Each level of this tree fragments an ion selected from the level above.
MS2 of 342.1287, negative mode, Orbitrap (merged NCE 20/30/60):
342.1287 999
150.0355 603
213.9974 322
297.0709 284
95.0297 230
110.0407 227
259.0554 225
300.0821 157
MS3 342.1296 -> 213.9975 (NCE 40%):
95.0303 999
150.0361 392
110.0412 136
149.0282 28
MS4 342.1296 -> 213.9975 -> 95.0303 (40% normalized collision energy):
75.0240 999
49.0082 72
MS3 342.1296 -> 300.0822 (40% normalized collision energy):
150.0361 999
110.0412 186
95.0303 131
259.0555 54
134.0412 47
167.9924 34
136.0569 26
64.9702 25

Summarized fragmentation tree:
C15H21FN3O3S- -(C7H16N2)-> C8H5FNO3S- -(C2HNO3S)-> C6H4F-
C15H21FN3O3S- -(C3H6)-> C12H15FN3O3S-
Precursor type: [M-H]-. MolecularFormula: C15H22FN3O3S. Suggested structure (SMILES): CC1CC(NS(=O)(=O)c2cc(F)ccc2NCC(=O)N(C)C)C1.
